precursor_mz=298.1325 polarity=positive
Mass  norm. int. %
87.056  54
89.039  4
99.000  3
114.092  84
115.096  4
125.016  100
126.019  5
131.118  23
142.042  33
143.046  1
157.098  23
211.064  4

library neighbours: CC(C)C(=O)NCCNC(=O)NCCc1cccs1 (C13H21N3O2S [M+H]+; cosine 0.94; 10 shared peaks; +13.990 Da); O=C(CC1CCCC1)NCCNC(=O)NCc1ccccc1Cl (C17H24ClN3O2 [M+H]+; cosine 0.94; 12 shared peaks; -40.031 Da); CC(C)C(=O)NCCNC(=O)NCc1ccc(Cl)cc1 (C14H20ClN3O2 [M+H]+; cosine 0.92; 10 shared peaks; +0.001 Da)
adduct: [M+H]+
candidate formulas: C14H20ClN3O2 (+2.8 ppm), C20H15N3 (-4.6 ppm), C9H21Cl2N7 (+5.6 ppm), C7H14F3N9O (-7.1 ppm), C7H16F5N5O2 (+9.4 ppm); 28 CHNOPSFCl formulas within 10 ppm
formula: C14H20ClN3O2
smiles: CC(C)C(=O)NCCNC(=O)NCc1ccccc1Cl
name: N-[2-({[(2-chlorophenyl)methyl]carbamoyl}amino)ethyl]-2-methylpropanamide
instrument: Bruker timsTOF Pro 2
collision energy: stepped 20/40/60 eV
ccs: 172.5
